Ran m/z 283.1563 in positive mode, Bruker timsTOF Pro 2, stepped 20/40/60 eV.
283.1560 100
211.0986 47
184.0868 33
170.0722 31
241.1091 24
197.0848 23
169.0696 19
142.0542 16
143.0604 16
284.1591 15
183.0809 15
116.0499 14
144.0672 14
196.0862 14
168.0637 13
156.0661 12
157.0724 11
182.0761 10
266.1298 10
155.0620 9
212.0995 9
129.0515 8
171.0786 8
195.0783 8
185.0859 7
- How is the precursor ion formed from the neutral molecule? [M+H]+
- Formulas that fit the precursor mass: C15H23ClN2O (-3.1 ppm), C16H18N4O (+3.4 ppm), C11H24FN2O3P (-6.5 ppm), C13H28ClO2P (-8.9 ppm); 20 CHNOPSFCl formulas within 10 ppm
- Give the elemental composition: C16H18N4O
- What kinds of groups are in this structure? aniline nitrogen, nitrile, benzene ring, pyrazole
- Top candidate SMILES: CC1COCCN(c2cccc(-n3cccn3)c2C#N)C1
- Identify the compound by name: 2-(6-methyl-1,4-oxazepan-4-yl)-6-(1H-pyrazol-1-yl)benzonitrile
